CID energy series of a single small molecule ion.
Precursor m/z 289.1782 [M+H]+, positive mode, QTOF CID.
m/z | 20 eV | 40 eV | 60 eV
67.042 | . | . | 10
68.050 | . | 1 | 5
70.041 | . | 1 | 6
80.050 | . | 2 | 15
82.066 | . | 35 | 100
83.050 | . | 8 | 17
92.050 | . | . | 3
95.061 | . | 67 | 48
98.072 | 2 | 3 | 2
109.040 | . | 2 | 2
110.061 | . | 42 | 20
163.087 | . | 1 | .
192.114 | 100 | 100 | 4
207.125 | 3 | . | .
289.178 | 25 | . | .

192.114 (C10H14N3O+) dominates at low energy and 82.066 (C5H8N+) at high energy.
{"formula": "C14H20N6O", "smiles": "CCn1ncnc1CN1CCC(c2nc(C3CC3)no2)C1", "name": "3-cyclopropyl-5-{1-[(1-ethyl-1H-1,2,4-triazol-5-yl)methyl]pyrrolidin-3-yl}-1,2,4-oxadiazole"}
